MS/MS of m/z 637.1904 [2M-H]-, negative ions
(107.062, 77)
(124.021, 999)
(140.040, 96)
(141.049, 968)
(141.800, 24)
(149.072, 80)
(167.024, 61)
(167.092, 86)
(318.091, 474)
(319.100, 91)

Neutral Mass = 319.0991
Formula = C15H17N3O3S
Precursor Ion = C30H33N6O6S2-
Groups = carboxylic acid; urea; benzene ring; thiazole
Smiles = CCc1nc(CNC(=O)NCc2ccc(C(=O)O)cc2)cs1
Instrument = Bruker timsTOF Pro 2
Collision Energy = 60 eV
Ccs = 257.9
